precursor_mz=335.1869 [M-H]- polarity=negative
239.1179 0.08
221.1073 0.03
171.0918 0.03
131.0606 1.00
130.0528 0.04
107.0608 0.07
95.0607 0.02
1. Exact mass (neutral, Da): 336.1950
2. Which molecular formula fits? C20H24N4O
3. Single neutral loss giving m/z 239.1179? C5H8N2
4. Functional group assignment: ketone; aniline nitrogen; benzene ring; pyrazole
5. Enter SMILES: Cc1c(C2Nc3ccccc3NC3=C2C(=O)CC(C)(C)C3)cnn1C
6. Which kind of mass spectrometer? Orbitrap ID-X
7. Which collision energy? NCE 60%
